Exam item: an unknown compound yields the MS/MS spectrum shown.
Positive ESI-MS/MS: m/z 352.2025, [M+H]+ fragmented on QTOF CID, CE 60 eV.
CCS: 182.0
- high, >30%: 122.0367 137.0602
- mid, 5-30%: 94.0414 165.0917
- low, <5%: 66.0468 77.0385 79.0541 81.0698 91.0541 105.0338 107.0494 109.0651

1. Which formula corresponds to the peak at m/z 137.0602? C8H9O2+
2. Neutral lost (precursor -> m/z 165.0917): C11H13N3
3. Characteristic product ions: 107.0494 = hydroxybenzyl, 91.0541 = benzyl/tropylium, 77.0385 = phenyl
4. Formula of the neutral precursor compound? C21H25N3O2
5. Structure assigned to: 2-{1-[(3-ethoxy-4-methoxyphenyl)methyl]pyrrolidin-2-yl}-1H-1,3-benzodiazole
6. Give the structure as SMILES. CCOc1cc(CN2CCCC2c2nc3ccccc3[nH]2)ccc1OC
